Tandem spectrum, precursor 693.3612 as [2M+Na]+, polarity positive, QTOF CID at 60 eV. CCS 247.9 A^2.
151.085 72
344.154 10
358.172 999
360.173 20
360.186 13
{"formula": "C17H25N3O4", "fragments": "151.085 C6H12N2NaO+", "rdbe": "7", "name": "N1-[2-(3,4-dimethoxyphenyl)ethyl]piperidine-1,3-dicarboxamide", "smiles": "COc1ccc(CCNC(=O)N2CCCC(C(N)=O)C2)cc1OC"}
